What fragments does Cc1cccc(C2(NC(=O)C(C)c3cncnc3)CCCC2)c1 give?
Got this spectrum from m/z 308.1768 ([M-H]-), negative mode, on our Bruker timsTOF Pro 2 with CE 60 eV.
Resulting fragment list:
# strong, above 30% of base peak
105.0459 [C6H5N2-],107.0617 [C6H7N2-]
# medium, 5-30%
79.0298 [C4H3N2-],103.0303 [C6H3N2-]
# weak, below 5%
67.0300,78.0344 [C5H4N-],106.0532 [C6H6N2-]
Ion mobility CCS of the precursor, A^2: 176.4
